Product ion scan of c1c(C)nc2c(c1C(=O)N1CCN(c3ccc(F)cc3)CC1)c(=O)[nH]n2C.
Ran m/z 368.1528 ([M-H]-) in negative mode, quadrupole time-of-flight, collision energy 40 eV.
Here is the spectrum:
s (over 30%): 110.0425, 147.0438, 161.0590, 162.0679, 216.0658, 231.0895, 284.0715, 299.0967, 353.1302
m (5 to 30%): 136.0573, 242.0802, 368.1527
